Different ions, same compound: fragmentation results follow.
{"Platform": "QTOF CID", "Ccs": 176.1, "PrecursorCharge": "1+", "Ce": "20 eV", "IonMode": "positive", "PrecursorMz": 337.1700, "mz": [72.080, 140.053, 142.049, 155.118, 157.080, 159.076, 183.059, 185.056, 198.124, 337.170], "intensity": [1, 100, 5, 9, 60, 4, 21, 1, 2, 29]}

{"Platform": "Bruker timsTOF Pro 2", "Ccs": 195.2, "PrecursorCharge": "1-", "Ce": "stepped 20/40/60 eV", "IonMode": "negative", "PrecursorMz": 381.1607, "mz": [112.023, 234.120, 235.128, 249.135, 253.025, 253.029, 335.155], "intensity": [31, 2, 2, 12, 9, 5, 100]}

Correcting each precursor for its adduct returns 336.1627 from 337.1700 as [M+H]+; 336.1625 from 381.1607 as [M+HCOO]-.
Deduce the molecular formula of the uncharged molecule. C16H24N4O2S. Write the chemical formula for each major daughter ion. from the [M+H]+ precursor, 183.059 C8H11N2OS+; 157.080 C7H13N2S+; 155.118 C8H15N2O+; 140.053 C7H10NS+. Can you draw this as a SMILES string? CCc1cnc(C(C)NC(=O)NCC2CC(=O)N(C3CC3)C2)s1. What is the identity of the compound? 1-[(1-cyclopropyl-5-oxopyrrolidin-3-yl)methyl]-3-[1-(5-ethyl-1,3-thiazol-2-yl)ethyl]urea.
